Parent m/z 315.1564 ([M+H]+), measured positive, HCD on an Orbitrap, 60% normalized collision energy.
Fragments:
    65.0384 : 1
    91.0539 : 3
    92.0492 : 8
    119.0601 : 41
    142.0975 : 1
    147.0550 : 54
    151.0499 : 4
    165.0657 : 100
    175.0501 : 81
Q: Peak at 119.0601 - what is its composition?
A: C7H7N2+
Q: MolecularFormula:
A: C15H18N6O2
Q: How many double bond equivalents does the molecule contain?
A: 10
Q: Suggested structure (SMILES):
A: n1[nH]c(CNC(=O)c2ccc3[nH]c(=O)n(C)c3c2)nc1C(C)C
